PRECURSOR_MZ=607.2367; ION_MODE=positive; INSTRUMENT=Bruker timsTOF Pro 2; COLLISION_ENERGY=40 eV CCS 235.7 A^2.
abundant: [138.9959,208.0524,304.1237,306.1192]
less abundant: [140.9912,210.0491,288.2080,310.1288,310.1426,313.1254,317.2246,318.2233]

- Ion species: [2M+H]+
- m/z 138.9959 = C7H4ClO+
- What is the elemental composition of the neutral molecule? C16H18ClN3O
- What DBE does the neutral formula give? 9
- Key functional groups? amide, benzene ring, pyrrolidine, pyrazole, aryl chloride
- Enter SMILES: N1(C(=O)c2ccccc2Cl)CCCC1c1c(C)n[nH]c1C
